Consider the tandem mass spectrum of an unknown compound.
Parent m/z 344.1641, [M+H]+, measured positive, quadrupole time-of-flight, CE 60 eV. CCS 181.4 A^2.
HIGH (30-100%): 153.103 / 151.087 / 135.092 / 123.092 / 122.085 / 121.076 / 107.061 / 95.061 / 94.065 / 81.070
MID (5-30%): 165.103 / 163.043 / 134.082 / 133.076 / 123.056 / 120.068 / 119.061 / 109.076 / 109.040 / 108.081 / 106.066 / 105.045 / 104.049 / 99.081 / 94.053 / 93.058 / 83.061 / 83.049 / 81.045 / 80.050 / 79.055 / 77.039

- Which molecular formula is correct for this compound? C15H25N3O4S
- Write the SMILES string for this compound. Cn1nccc1C1OCCC1CNS(=O)(=O)CC1CCOCC1
